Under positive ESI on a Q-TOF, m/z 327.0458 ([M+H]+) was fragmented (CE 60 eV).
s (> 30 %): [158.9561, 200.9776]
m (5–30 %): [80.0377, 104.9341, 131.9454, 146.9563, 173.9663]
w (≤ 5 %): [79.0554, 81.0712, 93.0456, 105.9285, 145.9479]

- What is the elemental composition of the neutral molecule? C12H15BrN4O2
- Propose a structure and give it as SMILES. CC1CC(c2nc(Cn3cc(Br)cn3)no2)CCO1
